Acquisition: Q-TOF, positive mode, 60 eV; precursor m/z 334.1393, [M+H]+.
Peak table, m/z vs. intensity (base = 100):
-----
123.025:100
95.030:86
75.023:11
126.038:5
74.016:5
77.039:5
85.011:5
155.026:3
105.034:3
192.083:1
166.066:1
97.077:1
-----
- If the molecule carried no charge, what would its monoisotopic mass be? 333.1311
- Composition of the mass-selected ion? C17H21FN3OS+
- For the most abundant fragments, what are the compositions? 123.025 C7H4FO+; 95.030 C6H4F+; 77.039 C6H5+; 75.023 C6H3+
- What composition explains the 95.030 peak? C6H4F+
- Which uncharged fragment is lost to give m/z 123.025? C10H17N3S
- Motif-indicating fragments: 105.034 = benzoyl; 77.039 = phenyl
- Identify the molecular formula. C17H20FN3OS
- Sum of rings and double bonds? 9
- Which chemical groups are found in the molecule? amide, tertiary amine, benzene ring, piperazine, thiazole, aryl fluoride
- 2D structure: C(=O)(c1ccc(F)cc1)N1CCN(CCc2csc(C)n2)CC1
